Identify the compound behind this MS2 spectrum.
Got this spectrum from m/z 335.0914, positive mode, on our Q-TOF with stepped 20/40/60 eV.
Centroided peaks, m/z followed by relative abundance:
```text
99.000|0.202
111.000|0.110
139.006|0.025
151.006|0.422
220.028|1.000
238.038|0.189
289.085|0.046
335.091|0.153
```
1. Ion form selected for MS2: [M+H]+
2. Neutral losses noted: CH2O2 (formic acid (or H2O + CO)) to 289.085
3. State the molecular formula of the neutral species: C15H15ClN4O3
4. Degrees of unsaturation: 10
5. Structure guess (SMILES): c1(C(=O)N(CC(=O)O)C2CC2)nc(C)n(-c2ccc(Cl)cc2)n1
